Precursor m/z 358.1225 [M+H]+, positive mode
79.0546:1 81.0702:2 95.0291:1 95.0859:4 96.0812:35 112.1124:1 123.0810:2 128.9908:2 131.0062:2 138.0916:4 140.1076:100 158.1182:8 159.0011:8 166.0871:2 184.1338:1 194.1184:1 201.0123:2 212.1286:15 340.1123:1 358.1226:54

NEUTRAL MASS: 357.1143
FORMULA: C17H21ClFNO4
PRECURSOR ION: C17H22ClFNO4+
NAME: 3-{1-[3-(2-chloro-4-fluorophenoxy)propanoyl]piperidin-3-yl}propanoic acid
SMILES: c1c(F)ccc(OCCC(=O)N2CCCC(CCC(=O)O)C2)c1Cl
INSTRUMENT: Bruker timsTOF Pro 2
COLLISION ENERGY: stepped 20/40/60 eV
